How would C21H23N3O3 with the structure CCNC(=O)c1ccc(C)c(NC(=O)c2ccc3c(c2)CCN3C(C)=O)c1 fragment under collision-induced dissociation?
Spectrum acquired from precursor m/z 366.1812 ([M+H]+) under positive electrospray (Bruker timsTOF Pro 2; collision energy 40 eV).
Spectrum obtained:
188.0713   100; 146.0606   67; 321.1236   30; 279.1129   12; 144.0450   11; 251.1179   11; 118.0654   10; 233.1070   2
